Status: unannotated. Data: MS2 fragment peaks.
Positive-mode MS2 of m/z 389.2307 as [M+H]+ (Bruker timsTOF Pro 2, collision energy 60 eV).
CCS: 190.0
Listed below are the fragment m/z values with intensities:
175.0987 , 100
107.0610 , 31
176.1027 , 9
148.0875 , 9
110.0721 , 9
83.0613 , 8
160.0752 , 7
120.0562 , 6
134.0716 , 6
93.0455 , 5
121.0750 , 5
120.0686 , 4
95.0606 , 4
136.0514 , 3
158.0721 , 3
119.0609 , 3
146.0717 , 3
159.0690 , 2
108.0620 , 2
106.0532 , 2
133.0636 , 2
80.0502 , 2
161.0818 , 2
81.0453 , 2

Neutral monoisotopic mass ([M+H]+): 389.2307 - 1.0073 = 388.2234 Da
For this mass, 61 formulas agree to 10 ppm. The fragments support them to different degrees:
C19H28N6O3 +2.9 ppm, 99%
C17H30F2N6S +3.5 ppm, 99%
C13H29N10O2P +5.6 ppm, 98%
Tie-break: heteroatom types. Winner C19H28N6O3 (+2.9 ppm, RDBE 9); runner-up C17H30F2N6S needs more element kinds.
Key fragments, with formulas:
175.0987 C9H11N4+, loss of C10H18N2O3
160.0752 C10H10NO+, loss of C9H19N5O2
121.0750 C7H9N2+, loss of C12H20N4O3
120.0686 C7H8N2+, loss of C12H21N4O3
120.0562 C6H6N3+, loss of C13H23N3O3
110.0721 C5H8N3+, loss of C14H21N3O3
95.0606 C5H7N2+, loss of C14H22N4O3
93.0455 C5H5N2+, loss of C14H24N4O3
83.0613 C4H7N2+, loss of C15H22N4O3
Rough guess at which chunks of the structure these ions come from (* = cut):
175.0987 *C(c1nccn1C)c1nccn1C
Verdict: CC(NC(=O)NC(c1nccn1C)c1nccn1C)C1CC(C(=O)O)C1(C)C (formula C19H28N6O3).
The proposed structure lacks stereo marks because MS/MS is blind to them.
